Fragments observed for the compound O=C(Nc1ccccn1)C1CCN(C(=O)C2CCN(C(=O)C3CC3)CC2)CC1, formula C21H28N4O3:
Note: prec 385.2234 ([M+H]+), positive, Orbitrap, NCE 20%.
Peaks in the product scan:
{"mass_to_charge": [385.2231, 180.1021, 112.0757, 317.1974, 206.1289, 299.1869, 291.1707, 95.0604],
 "int": [100, 41, 15, 13, 10, 7, 5, 5],
 "ann": ["C21H29N4O3+", "C10H14NO2+", "C6H10NO+", "C17H25N4O2+", "C11H16N3O+", "C17H23N4O+", "C16H23N2O3+", "C5H7N2+"]}
